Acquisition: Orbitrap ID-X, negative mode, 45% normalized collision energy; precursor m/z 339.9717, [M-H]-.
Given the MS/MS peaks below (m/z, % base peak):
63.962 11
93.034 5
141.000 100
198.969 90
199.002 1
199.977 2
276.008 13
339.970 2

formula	C13H9Cl2N3O2S
smiles	O=S(=O)(Nc1nc2cc(Cl)c(Cl)cc2[nH]1)c1ccccc1
name	N-(5,6-dichloro-1H-benzimidazol-2-yl)benzenesulfonamide
